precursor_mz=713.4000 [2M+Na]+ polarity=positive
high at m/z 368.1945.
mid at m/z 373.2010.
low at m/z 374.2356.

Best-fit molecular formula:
C19H27N3O3
Q: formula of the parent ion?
C38H54N6NaO6+
MS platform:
Bruker timsTOF Pro 2
Which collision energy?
stepped 20/40/60 eV
CCS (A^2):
268.5
